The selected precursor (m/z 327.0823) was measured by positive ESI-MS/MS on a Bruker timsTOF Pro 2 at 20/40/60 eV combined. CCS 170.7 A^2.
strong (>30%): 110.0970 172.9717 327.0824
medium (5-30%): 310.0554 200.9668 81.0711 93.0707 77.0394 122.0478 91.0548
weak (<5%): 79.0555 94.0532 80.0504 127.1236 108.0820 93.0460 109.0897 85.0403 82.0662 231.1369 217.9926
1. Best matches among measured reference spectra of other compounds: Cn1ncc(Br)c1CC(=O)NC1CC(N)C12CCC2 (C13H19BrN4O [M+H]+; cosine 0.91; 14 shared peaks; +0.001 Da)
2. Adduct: [M+H]+
3. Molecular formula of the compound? C13H19BrN4O
4. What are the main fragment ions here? 310.0554 C13H17BrN3O+; 200.9668 C6H6BrN2O+; 172.9717 C5H6BrN2+; 110.0970 C7H12N+; 81.0711 C6H9+
5. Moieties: amide, primary amine, pyrrolidine, pyrazole, aryl bromide
6. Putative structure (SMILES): Cn1ncc(Br)c1CC(=O)N1CC(N)C2(CCC2)C1
7. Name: 1-{8-amino-6-azaspiro[3.4]octan-6-yl}-2-(4-bromo-1-methyl-1H-pyrazol-5-yl)ethan-1-one
